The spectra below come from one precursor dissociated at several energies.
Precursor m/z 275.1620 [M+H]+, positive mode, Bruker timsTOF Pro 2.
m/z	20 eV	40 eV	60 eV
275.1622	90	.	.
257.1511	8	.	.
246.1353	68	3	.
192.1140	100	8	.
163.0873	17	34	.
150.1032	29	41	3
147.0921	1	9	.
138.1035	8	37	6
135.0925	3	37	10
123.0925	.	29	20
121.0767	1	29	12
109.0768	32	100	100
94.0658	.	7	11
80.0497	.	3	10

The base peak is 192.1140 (C10H14N3O+) when the collision energy is low and 109.0768 (C6H9N2+) when it is high.
Fragments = 246.1353 C12H16N5O+; 192.1140 C10H14N3O+; 163.0873 C9H11N2O+; 150.1032 C8H12N3+; 138.1035 C7H12N3+; 135.0925 C8H11N2+; 123.0925 C7H11N2+; 121.0767 C7H9N2+
Formula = C13H18N6O
Smiles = Cc1c(C2CNCC2C(=O)Nc2cn[nH]c2)cnn1C
